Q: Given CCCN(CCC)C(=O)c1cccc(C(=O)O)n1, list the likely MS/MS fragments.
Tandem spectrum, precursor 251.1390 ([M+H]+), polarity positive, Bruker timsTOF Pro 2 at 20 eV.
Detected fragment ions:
DOMINANT (> 30 %): [149.036 / 163.087 / 177.103 / 191.082 / 205.134 / 209.093 / 251.139]
INTERMEDIATE (5–30 %): [78.034 / 100.113 / 106.030 / 122.024 / 150.019 / 233.128]
MINOR (≤ 5 %): [120.082 / 131.024 / 135.058]
